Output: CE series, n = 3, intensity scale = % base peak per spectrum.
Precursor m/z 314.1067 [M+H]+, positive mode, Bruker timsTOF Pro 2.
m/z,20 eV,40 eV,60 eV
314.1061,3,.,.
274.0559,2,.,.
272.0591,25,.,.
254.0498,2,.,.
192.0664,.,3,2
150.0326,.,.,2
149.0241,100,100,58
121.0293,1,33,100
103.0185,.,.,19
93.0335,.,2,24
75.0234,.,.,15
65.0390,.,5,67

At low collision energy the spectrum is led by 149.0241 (C8H5O3+); at high energy, 121.0293 (C7H5O2+) takes over.
Formula: C14H19NO5S
Smiles: CC(C)N(CCS(C)(=O)=O)C(=O)c1ccc(C(=O)O)cc1
